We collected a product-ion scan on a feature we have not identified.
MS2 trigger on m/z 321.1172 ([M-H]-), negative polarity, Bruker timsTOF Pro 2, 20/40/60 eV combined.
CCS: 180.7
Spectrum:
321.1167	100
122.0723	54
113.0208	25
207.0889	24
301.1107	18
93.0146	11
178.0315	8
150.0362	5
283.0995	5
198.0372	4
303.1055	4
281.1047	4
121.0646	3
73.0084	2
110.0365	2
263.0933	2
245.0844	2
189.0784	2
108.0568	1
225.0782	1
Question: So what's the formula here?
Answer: C15H16F2N4O2
Question: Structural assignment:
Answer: c1ccc(C(=O)NCC2CCC(c3nc(C)n[nH]3)O2)c(F)c1F
